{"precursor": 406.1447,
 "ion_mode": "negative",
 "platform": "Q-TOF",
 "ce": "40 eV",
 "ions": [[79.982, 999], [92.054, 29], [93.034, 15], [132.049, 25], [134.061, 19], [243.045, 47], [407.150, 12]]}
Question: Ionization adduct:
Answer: [M-H]-
Question: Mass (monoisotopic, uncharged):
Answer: 407.1515
Question: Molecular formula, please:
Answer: C19H25N3O5S
Question: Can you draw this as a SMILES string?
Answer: CCOc1ccccc1N1CCN(C(=O)c2c(C)oc(C)c2S(N)(=O)=O)CC1
